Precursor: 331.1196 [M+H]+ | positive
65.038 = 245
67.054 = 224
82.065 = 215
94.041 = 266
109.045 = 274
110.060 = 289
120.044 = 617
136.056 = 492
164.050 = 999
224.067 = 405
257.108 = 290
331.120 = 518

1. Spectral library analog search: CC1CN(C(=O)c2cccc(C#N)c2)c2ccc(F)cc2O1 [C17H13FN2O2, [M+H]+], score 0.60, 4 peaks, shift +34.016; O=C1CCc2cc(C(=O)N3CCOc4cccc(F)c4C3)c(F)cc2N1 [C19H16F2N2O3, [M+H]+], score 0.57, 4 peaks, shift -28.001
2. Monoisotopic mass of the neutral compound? 330.1128
3. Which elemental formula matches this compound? C16H15FN4O3
4. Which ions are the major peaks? 136.056 C8H7FN+, 120.044 C7H6NO+, 109.045 C7H6F+, 67.054 C5H7+, 65.038 C5H5+
5. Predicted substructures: amide, alcohol, benzene ring, furan, aryl fluoride
6. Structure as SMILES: c1(C(=O)Nc2cccc(F)c2C)cn(CC(O)c2ccco2)nn1
7. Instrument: Orbitrap ID-X, MSn scans merged into one pseudo-MS2
8. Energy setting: NCE 15/20/30/40/60 merged
